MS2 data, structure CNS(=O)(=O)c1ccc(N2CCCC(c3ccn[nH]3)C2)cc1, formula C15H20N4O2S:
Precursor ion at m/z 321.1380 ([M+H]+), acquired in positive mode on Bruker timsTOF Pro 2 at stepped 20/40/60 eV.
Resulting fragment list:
81.0453 13
119.0733 18
120.0753 17
161.0837 14
226.1343 100
242.1291 74
290.0960 95
321.1383 82
